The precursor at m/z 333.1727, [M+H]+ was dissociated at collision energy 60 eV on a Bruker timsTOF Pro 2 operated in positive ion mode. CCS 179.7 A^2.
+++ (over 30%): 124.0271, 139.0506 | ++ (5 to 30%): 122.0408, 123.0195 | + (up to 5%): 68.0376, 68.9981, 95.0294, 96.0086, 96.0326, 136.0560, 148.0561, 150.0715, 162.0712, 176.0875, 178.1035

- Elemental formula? C17H21FN4O2
- Predicted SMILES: COc1c(C(=O)NC2CCCN(c3cccc(F)c3)C2)cnn1C
